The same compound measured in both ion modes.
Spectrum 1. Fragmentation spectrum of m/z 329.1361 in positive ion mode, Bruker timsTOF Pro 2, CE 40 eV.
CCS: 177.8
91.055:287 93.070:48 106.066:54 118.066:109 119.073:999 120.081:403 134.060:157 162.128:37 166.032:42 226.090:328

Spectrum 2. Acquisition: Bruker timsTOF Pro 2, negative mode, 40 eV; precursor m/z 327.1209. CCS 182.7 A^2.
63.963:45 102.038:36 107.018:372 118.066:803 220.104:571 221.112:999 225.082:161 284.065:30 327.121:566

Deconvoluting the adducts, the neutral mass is 328.1288 from 329.1361 as [M+H]+; 328.1282 from 327.1209 as [M-H]-.
{"formula": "C15H24N2O2S2", "fragments": "from the [M+H]+ precursor, 226.090 C11H16NO2S+; 120.081 C8H10N+; 119.073 C8H9N+; 118.066 C8H8N+; 91.055 C7H7+", "smiles": "CCCS(=O)(=O)Nc1cc(CN2CCSCC2)ccc1C"}
